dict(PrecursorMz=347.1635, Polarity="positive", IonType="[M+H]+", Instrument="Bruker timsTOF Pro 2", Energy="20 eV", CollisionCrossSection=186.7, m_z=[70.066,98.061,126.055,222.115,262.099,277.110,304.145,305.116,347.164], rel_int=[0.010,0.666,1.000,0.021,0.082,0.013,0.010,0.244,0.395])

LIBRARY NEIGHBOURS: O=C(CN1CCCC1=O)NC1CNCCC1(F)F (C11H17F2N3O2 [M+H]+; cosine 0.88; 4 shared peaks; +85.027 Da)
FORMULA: C16H19FN6O2
PRECURSOR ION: C16H20FN6O2+
FRAGMENTS: 305.116 C13H14FN6O2+, 126.055 C6H8NO2+, 98.061 C5H8NO+
SMILES: CC(C)n1nnnc1-c1ccc(NC(=O)CN2CCCC2=O)cc1F
NAME: N-{3-fluoro-4-[1-(propan-2-yl)-1H-1,2,3,4-tetrazol-5-yl]phenyl}-2-(2-oxopyrrolidin-1-yl)acetamide
